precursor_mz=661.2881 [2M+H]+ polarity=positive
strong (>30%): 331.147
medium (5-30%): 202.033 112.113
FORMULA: C18H22N2O2S
PRECURSOR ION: C36H45N4O4S2+
FRAGMENTS: 331.147 C18H23N2O2S+; 202.033 C11H8NOS+; 112.113 C7H14N+
SMILES: Cc1nc(-c2ccc(C(=O)N3CCCCCC3CO)cc2)cs1
INSTRUMENT: Bruker timsTOF Pro 2
COLLISION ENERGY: 40 eV
CCS: 257.8
